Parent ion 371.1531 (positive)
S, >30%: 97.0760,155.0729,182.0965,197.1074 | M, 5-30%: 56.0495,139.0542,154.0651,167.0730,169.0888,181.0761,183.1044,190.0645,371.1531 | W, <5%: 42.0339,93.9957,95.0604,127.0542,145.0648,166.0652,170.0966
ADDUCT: [M+H]+
FORMULA: C19H22N4O2S
FRAGMENTS: 197.1074 C13H13N2+, 190.0645 C6H12N3O2S+, 183.1044 C13H13N+, 182.0965 C13H12N+, 167.0730 C12H9N+, 155.0729 C11H9N+, 154.0651 C11H8N+, 97.0760 C5H9N2+
SMILES: Cc1cnn(C)c1S(=O)(=O)N(C)C(C)c1cccc(-c2ccncc2)c1
INSTRUMENT: Orbitrap ID-X, MSn scans merged into one pseudo-MS2
COLLISION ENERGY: stepped or merged NCE 20/40/45/60
